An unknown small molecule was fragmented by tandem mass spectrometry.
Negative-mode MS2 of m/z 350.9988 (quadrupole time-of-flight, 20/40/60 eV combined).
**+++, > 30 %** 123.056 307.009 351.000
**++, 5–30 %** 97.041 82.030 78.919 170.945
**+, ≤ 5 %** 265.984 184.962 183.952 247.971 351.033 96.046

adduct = [M-H]-
formula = C14H13BrN2O4
smiles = O=C(O)c1coc(CN2CCOc3ccc(Br)cc3C2)n1
